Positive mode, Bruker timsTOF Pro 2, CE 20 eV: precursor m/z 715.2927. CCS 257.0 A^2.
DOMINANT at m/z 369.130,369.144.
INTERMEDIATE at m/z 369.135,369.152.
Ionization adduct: [2M+Na]+. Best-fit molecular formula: C16H21F3N2O3. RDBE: 6.
